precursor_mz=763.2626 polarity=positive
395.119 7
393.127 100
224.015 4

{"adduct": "[2M+Na]+", "formula": "C17H23FN2O4S", "instrument": "Bruker timsTOF Pro 2", "collision_energy": "60 eV", "ccs": "257.8"}
